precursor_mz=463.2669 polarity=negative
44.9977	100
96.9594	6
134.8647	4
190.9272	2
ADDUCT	[M+HCOO]-
NEUTRAL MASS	418.2692
CANDIDATE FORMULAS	C19H36F2N6S (-0.8 ppm), C15H35N10O2P (+1.2 ppm), C21H34N6O3 (-1.3 ppm), C21H37ClF2N4 (+2.9 ppm), C21H36F6O (+4.0 ppm); 25 CHNOPSFCl formulas within 5 ppm
FORMULA	C21H34N6O3
SMILES	C1CN(C(=O)OCC)CCN1C(=O)CCC1CCCN(c2cc(NCC)ncn2)C1
INSTRUMENT	Orbitrap ID-X
COLLISION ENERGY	20% (normalized)
